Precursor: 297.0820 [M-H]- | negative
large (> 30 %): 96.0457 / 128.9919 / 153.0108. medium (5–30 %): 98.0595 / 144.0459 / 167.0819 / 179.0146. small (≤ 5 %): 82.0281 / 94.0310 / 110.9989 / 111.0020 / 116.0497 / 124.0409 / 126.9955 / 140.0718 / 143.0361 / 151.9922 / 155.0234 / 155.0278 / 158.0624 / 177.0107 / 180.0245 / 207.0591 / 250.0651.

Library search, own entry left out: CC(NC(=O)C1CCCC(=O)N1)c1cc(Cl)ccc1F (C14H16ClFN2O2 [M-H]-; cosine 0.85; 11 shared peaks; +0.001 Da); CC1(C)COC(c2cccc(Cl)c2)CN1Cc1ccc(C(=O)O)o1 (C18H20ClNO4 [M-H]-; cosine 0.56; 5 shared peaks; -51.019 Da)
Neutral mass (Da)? 298.0884
Formula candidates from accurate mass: C15H20ClO2P (+1.1 ppm), C14H16ClFN2O2 (+2.8 ppm), C10H9F3N8 (-3.2 ppm); 45 CHNOPSFCl formulas within 10 ppm
State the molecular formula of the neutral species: C14H16ClFN2O2
Interpreted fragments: 167.0819 C8H11N2O2-, 144.0459 C9H6NO-, 140.0718 C7H10NO2-, 128.9919 C6H3ClF-, 124.0409 C6H6NO2-, 98.0595 C5H8NO-, 96.0457 C5H6NO-, 82.0281 C4H4NO-
Canonical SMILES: CC(NC(=O)C1CCCC(=O)N1)c1cccc(Cl)c1F
Which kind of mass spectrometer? Bruker timsTOF Pro 2
Which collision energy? 40 eV
Collision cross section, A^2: 170.6
